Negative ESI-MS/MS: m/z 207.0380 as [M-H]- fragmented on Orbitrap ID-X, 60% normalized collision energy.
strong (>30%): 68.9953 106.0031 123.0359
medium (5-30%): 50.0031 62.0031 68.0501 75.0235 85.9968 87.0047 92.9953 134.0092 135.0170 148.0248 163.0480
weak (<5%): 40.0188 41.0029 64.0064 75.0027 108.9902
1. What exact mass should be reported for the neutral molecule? 208.0460
2. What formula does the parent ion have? C7H6F3N2O2-
3. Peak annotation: 163.0480 C6H6F3N2-; 148.0248 C5H3F3N2-; 135.0170 C4H2F3N2-; 134.0092 C4HF3N2-; 123.0359 C6H4FN2-; 68.9953 CF3-; 64.0064 C3N2-
4. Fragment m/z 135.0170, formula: C4H2F3N2-
5. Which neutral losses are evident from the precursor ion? CO2 (carbon dioxide) to 163.0480
6. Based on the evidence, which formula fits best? C7H7F3N2O2
7. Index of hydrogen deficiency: 4
8. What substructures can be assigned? carboxylic acid, pyrazole, trifluoromethyl
9. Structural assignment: CCn1ncc(C(=O)O)c1C(F)(F)F
